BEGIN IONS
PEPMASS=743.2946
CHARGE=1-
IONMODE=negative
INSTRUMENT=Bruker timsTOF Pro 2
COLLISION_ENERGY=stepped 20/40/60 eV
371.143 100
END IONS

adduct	[2M-H]-
formula	C20H24N2O3S
rdbe	10
